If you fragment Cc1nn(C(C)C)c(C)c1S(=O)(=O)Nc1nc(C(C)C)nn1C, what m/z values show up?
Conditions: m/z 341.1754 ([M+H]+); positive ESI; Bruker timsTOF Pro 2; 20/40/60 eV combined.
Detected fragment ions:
97.0762 <15%> "C5H9N2+"
139.1112 <31%>
140.1076 <14%>
141.1142 <11%> "C6H13N4+"
159.0231 <18%>
203.0607 <11%>
299.1294 <25%> "C11H19N6O2S+"
341.1762 <100%> "C14H25N6O2S+"
